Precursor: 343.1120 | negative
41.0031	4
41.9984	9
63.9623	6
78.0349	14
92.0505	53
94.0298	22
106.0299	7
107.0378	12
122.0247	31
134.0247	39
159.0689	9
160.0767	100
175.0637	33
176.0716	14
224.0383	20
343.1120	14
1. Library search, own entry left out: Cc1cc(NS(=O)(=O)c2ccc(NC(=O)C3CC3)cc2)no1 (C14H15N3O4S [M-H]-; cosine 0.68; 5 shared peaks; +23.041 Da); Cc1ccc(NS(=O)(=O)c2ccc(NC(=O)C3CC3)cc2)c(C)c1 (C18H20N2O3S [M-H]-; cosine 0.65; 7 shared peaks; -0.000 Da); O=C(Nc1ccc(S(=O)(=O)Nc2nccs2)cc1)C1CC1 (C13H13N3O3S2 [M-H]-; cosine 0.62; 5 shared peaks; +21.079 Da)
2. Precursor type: [M-H]-
3. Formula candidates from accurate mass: C18H20N2O3S (-0.5 ppm), C10H24N4O5S2 (+1.4 ppm), C12H23Cl2FN4O2 (+3.1 ppm), C20H21ClO3 (+3.9 ppm), C18H23ClF2S (+4.6 ppm); 39 CHNOPSFCl formulas within 5 ppm
4. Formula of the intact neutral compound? C18H20N2O3S
5. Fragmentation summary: 224.0383 C10H10NO3S-, 160.0767 C10H10NO-, 159.0689 C10H9NO-, 92.0505 C6H6N-, 41.9984 CNO-
6. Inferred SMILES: Cc1cccc(C)c1NS(=O)(=O)c1ccc(NC(=O)C2CC2)cc1
7. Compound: N-[4-[(2,6-dimethylphenyl)sulfamoyl]phenyl]cyclopropanecarboxamide
8. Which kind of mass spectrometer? Orbitrap ID-X, MSn scans merged into one pseudo-MS2
9. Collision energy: stepped or merged NCE 20/40/45/60
